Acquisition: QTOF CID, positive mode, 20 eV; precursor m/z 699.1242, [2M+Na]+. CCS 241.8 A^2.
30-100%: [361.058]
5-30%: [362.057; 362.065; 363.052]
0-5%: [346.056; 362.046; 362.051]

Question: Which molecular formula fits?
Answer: C14H15FN4OS2
Question: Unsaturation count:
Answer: 9
